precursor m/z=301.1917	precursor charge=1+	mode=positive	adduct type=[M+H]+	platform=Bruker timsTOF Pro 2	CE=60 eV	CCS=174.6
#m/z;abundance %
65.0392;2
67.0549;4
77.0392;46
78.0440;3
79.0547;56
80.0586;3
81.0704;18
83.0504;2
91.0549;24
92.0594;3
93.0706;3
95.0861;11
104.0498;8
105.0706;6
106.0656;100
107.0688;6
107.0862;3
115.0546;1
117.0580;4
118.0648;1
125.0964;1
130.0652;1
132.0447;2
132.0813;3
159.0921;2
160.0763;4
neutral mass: 300.1838
precursor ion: C18H25N2O2+
fragments: 106.0656 C7H8N+, 105.0706 C8H9+, 104.0498 C7H6N+, 95.0861 C7H11+, 91.0549 C7H7+, 81.0704 C6H9+, 79.0547 C6H7+, 77.0392 C6H5+
diagnostic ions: 77.0392 = phenyl
formula: C18H24N2O2
rdbe: 8
groups: lactam; secondary amine; benzene ring
smiles: C1CCC2OCCC2C1NC1CCN(c2ccccc2)C1=O
